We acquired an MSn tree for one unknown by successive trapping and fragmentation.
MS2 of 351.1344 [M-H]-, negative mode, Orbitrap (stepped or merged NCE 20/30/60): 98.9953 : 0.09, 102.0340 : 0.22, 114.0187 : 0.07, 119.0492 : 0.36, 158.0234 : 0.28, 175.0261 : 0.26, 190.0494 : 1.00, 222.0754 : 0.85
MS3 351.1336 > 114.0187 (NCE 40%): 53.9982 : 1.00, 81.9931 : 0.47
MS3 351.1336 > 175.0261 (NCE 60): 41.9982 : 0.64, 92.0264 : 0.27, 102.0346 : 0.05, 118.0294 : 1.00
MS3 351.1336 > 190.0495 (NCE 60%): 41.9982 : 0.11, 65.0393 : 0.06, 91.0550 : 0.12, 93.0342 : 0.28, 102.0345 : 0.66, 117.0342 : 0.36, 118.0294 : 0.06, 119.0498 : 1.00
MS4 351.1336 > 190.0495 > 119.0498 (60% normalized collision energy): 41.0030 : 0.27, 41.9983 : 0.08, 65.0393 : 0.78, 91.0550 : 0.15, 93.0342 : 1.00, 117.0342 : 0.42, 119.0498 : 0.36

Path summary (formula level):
C20H19N2O4- -(C16H15NO)-> C4H4NO3-
C20H19N2O4- -(C10H11NO)-> C10H8NO3- -(C2HNO2)-> C8H7O-
1. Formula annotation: C20H20N2O4
2. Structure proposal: O=C(OC)C(Cc1c[nH]c2ccccc12)NC(=O)c1ccccc1OC
